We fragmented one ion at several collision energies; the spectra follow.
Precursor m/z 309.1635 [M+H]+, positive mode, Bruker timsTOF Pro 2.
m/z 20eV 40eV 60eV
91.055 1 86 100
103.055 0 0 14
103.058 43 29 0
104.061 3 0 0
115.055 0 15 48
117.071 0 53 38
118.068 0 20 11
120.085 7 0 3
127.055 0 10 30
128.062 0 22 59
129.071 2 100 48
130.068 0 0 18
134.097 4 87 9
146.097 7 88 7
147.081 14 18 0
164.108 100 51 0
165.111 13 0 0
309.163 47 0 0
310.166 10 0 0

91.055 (C7H7+) becomes the base peak at high energy, while 164.108 (C10H14NO+) holds that role at low energy.
MS2 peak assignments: 164.108 C10H14NO+; 147.081 C10H11O+; 146.097 C10H12N+; 134.097 C9H12N+; 130.068 C6H12NS+; 129.071 C10H9+; 128.062 C10H8+; 127.055 C10H7+. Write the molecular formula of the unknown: C16H24N2O2S. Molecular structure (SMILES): CCC(CSC)NC(=O)NC1CCOC1c1ccccc1. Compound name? 3-[1-(methylsulfanyl)butan-2-yl]-1-(2-phenyloxolan-3-yl)urea.
